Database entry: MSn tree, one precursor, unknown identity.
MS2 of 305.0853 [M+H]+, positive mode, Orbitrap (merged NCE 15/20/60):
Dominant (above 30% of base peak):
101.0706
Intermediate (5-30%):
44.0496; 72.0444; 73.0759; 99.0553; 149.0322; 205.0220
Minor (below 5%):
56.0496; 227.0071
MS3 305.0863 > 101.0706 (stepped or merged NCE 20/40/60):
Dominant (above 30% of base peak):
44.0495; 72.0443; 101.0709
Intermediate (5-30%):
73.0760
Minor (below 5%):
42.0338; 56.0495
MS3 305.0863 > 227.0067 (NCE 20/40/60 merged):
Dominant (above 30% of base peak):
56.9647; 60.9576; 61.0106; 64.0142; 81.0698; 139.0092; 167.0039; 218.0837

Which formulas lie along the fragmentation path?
C11H12F3N4O3+ -(C7H3F3N2O2)-> C4H9N2O+
C11H12F3N4O3+ -(C2H10N2O)-> C9H2F3N2O2+
formula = C11H11F3N4O3
smiles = O=C1CN(C(=O)Nc2cc(C(F)(F)F)c[nH]c2=O)CCN1
